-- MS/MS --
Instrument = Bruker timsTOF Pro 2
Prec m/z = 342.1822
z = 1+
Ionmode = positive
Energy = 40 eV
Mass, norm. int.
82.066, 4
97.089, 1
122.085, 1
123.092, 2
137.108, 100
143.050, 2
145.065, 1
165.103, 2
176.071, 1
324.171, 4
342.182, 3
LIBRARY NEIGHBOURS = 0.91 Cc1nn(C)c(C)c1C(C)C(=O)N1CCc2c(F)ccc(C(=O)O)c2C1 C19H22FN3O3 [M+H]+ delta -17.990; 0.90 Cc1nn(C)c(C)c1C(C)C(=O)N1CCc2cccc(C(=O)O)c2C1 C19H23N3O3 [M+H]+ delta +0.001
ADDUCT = [M+H]+
FORMULA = C19H23N3O3
NEUTRAL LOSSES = H2O (water) to 324.171
SMILES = Cc1nn(C)c(C)c1C(C)C(=O)N1CCc2c(cccc2C(=O)O)C1
